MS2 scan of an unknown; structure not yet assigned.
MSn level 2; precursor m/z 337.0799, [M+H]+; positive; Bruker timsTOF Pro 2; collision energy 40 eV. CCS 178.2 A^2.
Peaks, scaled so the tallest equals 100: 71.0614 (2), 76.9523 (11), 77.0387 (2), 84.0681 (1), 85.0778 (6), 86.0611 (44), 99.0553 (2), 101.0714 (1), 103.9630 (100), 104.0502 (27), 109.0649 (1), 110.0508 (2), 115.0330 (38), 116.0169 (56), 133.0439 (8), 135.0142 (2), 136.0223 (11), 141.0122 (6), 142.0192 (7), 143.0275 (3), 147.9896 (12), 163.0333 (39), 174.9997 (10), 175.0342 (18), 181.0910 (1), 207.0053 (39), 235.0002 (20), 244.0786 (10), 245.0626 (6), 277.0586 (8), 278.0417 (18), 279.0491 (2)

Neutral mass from [M+H]+: 337.0799 - 1.0073 = 336.0726 Da.
Accurate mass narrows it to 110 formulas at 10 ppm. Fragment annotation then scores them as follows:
C11H17FN4O3S2 0.0 ppm, 87%
C12H21N2O3PS2 -1.5 ppm, 87%
C14H16N4O2S2 +3.4 ppm, 99%
Most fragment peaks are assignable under C14H16N4O2S2, so it is kept (+3.4 ppm, RDBE 9).
With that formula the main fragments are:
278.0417 C12H12N3OS2+, loss of C2H5NO
277.0586 C12H13N4S2+, loss of C2H4O2
235.0002 C10H7N2OS2+, loss of C4H10N2O
207.0053 C9H7N2S2+, loss of C5H10N2O2
163.0333 C8H7N2S+, loss of C6H10N2O2S
133.0439 C4H9N2OS+, loss of C10H8N2OS
116.0169 C4H6NOS+, loss of C10H11N3OS
115.0330 C4H7N2S+, loss of C10H10N2O2S
86.0611 C4H8NO+, loss of C10H9N3OS2
Annotation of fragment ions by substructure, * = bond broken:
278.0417 *CCNC(=O)CSc1nc(-c2ccccc2)ns1
235.0002 *C(=O)CSc1nc(-c2ccccc2)ns1
207.0053 *CSc1nc(-c2ccccc2)ns1
163.0333 *c1nc(-c2ccccc2)ns1
Structure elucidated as CC(=O)NCCNC(=O)CSc1nc(-c2ccccc2)ns1; its formula is C14H16N4O2S2.
